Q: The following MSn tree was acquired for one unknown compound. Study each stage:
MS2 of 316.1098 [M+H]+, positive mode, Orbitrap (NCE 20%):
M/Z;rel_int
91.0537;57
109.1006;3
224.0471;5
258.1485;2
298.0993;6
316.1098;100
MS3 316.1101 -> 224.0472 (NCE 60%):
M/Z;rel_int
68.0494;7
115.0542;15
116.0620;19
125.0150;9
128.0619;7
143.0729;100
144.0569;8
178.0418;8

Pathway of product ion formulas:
C18H19ClNO2+ -(C7H8)-> C11H11ClNO2+
FORMULA: C18H18ClNO2
SMILES: O=C(O)C1CN(Cc2ccccc2)CC1c1ccc(Cl)cc1
